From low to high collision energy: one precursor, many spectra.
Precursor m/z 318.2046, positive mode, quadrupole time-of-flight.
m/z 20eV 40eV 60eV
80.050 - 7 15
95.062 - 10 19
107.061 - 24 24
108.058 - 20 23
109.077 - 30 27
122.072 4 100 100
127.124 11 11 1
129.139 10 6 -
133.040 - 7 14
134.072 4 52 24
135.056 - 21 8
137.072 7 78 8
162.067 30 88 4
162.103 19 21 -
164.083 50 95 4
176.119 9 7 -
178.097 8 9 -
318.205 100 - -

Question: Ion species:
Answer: [M+H]+
Question: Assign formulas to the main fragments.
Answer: 164.083 C8H10N3O+; 162.067 C8H8N3O+; 137.072 C7H9N2O+; 129.139 C7H17N2+; 127.124 C7H15N2+; 109.077 C6H9N2+; 107.061 C6H7N2+; 95.062 C5H7N2+
Question: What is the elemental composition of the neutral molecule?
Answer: C15H23N7O
Question: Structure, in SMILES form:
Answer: n1(C)cc(-n2nnc(C(=O)N3CCN(CC)CC3C)c2C)cn1
